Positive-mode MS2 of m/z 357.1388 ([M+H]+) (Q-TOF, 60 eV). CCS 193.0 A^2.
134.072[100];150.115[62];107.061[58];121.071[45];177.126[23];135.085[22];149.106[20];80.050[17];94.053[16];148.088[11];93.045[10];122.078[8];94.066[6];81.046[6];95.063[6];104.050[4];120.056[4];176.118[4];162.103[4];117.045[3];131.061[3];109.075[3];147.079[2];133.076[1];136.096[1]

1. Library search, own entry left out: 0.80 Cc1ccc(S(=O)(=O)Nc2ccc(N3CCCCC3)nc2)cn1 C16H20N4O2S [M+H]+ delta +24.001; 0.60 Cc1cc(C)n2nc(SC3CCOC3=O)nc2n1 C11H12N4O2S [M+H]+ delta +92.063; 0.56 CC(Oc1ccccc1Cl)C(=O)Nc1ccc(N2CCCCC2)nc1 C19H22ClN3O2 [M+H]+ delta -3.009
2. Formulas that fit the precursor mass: C18H20N4O2S (+2.3 ppm), C17H25ClN2O2S (-2.8 ppm), C8H21F4N6O3P (-9.4 ppm); 85 CHNOPSFCl formulas within 10 ppm
3. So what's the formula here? C18H20N4O2S
4. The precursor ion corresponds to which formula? C18H21N4O2S+
5. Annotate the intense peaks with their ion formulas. 150.115 C9H14N2+; 134.072 C7H8N3+; 107.061 C6H7N2+
6. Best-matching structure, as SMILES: Cc1cc(C#N)ccc1S(=O)(=O)Nc1ccc(N2CCCCC2)nc1
